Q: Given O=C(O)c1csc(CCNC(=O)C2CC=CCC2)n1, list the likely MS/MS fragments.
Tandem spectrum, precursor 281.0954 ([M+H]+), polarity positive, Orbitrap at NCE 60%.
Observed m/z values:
| m/z | rel. int. | ion |
|---|---|---|
| 56.9791 | 46 |  |
| 79.0539 | 193 | C6H7+ |
| 81.0696 | 646 | C6H9+ |
| 110.0057 | 32 | C5H4NS+ |
| 138.0120 | 56 |  |
| 144.0113 | 176 | C5H6NO2S+ |
| 156.0113 | 999 | C6H6NO2S+ |
| 173.0382 | 36 | C6H9N2O2S+ |
